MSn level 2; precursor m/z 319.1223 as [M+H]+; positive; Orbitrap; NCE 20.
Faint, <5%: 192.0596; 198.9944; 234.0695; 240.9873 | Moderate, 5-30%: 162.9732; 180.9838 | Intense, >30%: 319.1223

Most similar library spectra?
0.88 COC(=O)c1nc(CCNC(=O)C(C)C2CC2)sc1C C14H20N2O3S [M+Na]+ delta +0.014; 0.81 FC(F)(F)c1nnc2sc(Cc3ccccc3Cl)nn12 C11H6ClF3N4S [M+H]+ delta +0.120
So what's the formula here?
C15H18N4O2S
Functional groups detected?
amide, morpholine, thiophene, pyrimidine
Putative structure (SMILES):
Cc1csc2c(N3CCOC(C(=O)NC4CC4)C3)ncnc12
